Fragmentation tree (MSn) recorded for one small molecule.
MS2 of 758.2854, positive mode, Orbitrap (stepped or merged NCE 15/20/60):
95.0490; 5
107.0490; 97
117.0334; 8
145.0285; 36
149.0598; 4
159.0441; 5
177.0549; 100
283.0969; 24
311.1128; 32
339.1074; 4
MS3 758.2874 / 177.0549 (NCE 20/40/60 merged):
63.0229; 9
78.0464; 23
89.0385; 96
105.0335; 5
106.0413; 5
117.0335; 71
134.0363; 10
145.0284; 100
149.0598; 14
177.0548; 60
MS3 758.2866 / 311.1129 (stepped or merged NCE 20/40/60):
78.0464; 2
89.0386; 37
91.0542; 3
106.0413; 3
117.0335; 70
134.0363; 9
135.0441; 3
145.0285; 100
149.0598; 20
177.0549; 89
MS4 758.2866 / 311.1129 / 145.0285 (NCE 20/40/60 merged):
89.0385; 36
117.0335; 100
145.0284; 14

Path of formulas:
C34H48NO18+, minus C24H39NO15 gives C10H9O3+
C34H48NO18+, minus C19H29NO11 gives C15H19O7+, minus C6H14O5 gives C9H5O2+
Adduct	[M+NH4]+
Formula	C34H44O18
Class	Organic oxygen compounds > Organooxygen compounds > Carbohydrates and carbohydrate conjugates
Smiles	COc1cc(C=CC(=O)OC(C)(C)C(OC2OC(CO)C(O)C(O)C2O)C(=O)OCc2ccc(OC3OC(CO)C(O)C(O)C3O)cc2)ccc1O
